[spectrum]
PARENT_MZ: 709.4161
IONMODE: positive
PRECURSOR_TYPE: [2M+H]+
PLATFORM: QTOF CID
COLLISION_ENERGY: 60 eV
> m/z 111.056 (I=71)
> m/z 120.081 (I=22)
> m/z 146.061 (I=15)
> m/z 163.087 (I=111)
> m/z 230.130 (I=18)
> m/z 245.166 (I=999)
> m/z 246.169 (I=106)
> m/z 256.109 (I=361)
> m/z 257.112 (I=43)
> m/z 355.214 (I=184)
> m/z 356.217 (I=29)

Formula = C20H26N4O2
Precursor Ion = C40H53N8O4+
Smiles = O=C(NC1CCCCC1)c1ccc(NCc2nnc(C3CC3)o2)c(C)c1
